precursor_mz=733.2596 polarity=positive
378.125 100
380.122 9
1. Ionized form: [2M+Na]+
2. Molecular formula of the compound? C19H21N3O2S
3. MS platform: Bruker timsTOF Pro 2
4. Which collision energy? 20/40/60 eV combined
5. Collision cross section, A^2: 268.7
